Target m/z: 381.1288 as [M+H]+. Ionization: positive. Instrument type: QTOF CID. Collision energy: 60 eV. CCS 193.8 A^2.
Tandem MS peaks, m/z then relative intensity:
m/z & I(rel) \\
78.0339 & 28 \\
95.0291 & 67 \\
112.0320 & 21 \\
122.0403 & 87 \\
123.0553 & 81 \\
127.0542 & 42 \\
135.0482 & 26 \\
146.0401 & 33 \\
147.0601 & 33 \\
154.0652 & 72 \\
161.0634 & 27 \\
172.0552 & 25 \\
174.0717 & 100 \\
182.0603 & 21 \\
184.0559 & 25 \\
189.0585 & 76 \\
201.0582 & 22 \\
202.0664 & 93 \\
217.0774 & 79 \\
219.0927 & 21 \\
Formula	C18H21FN2O4S
Smiles	O=S(=O)(CCC1CCCO1)NCc1ccc(Oc2cccc(F)c2)nc1
